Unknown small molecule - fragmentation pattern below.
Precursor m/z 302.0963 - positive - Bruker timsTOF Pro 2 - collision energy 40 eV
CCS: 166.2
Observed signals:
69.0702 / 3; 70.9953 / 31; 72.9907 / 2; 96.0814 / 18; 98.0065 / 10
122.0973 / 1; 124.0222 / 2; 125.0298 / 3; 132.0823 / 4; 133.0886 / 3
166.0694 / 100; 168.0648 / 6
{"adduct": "[M+H]+", "neutral_mass": "301.0885", "precursor_ion": "C15H16N3O2S+", "formula": "C15H15N3O2S", "rdbe": "10", "name": "3-[(2-cyclopentyl-1,3-thiazol-4-yl)methyl]-2H,3H-[1,3]oxazolo[4,5-b]pyridin-2-one", "smiles": "C1CCC(c2nc(Cn3c(=O)oc4cccnc43)cs2)C1"}
